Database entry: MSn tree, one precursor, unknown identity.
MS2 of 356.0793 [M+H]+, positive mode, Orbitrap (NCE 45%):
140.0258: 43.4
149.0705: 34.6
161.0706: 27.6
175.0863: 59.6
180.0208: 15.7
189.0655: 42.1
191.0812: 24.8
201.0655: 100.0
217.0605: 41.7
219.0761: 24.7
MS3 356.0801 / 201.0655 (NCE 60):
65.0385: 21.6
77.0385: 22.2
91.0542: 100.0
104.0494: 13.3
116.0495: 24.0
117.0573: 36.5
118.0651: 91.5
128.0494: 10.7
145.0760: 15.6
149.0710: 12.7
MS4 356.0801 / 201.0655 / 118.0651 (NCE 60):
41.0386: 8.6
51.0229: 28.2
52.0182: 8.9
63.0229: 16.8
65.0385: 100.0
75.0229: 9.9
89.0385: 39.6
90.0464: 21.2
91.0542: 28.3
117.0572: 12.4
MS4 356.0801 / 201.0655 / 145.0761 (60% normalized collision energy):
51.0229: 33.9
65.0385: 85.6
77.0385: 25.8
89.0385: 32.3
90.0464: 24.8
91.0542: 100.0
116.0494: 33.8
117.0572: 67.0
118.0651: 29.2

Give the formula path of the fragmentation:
C18H15ClN3O3+, minus C7H6ClNO gives C11H9N2O2+, minus C3HNO2 gives C8H8N+
C18H15ClN3O3+, minus C7H6ClNO gives C11H9N2O2+, minus C2O2 gives C9H9N2+
Formula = C18H14ClN3O3
Smiles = Cc1cc(C)c2c3c(oc2n1)C(=O)N(c1cccc(Cl)c1)CC(=O)N3
